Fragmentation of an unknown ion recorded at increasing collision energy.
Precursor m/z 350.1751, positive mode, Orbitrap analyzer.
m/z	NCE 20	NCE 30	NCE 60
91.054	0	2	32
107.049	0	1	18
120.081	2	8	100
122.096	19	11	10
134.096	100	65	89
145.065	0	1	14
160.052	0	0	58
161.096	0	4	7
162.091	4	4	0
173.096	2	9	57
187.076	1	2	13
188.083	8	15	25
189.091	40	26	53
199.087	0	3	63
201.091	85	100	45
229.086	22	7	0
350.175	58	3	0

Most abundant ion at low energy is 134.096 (C9H12N+); at high energy it is 120.081 (C8H10N+).
adduct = [M+H]+
fragments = 229.086 C14H13O3+; 201.091 C13H13O2+; 189.091 C12H13O2+; 188.083 C12H12O2+; 187.076 C12H11O2+; 173.096 C12H13O+; 160.052 C10H8O2+; 145.065 C10H9O+
formula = C22H23NO3
smiles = Cc1ccc(C)c(NC(=O)COc2ccc3oc4c(c3c2)CCCC4)c1
